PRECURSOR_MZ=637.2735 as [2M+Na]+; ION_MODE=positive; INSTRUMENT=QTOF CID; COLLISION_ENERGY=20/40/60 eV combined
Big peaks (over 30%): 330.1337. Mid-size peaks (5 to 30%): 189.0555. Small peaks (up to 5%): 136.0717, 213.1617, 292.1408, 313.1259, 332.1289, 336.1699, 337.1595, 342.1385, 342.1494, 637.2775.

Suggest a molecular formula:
C16H21NO5
What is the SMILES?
COCc1cccc(C(=O)N(CC(=O)O)C2CCOCC2)c1
